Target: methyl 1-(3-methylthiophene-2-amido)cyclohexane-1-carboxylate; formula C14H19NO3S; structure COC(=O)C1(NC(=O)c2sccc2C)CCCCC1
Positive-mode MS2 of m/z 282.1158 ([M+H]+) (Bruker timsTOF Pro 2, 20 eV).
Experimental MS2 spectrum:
strong (>30%): 125.006 [C6H5OS+] 222.095 [C12H16NOS+]
medium (5-30%): 250.090 [C13H16NO2S+]
weak (<5%): 224.091 282.116 [C14H20NO3S+]
CCS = 159.6
